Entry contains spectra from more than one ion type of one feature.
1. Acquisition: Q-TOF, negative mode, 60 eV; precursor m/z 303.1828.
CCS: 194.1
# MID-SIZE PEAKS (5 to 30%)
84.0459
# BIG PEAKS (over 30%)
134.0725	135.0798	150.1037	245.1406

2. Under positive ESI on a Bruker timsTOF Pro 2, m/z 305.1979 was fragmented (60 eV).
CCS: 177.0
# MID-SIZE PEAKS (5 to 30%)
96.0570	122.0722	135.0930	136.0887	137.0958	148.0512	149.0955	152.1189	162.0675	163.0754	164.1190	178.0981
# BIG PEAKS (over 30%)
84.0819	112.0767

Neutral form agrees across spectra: 304.1901 from 303.1828 as [M-H]-; 304.1906 from 305.1979 as [M+H]+.
formula: C16H24N4O2
fragments: from the [M-H]- precursor, 245.1406 C13H17N4O-; 150.1037 C8H12N3-; 134.0725 C7H8N3-; 84.0459 C4H6NO-
smiles: CC(=O)N1CCCC(C(=O)Nc2cnc(C(C)(C)C)nc2)C1
